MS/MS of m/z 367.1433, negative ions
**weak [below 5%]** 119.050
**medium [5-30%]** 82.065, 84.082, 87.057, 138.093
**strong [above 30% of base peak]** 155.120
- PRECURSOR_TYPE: [M+HCOO]-
- exact_mass_neutral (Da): 322.1448
- Elemental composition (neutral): C17H23ClN2O2
- What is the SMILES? CC(NC(=O)CCc1ccccc1Cl)C(=O)NC1CCCC1
- Instrument: Bruker timsTOF Pro 2
- Which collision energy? 60 eV
- CCS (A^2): 188.4
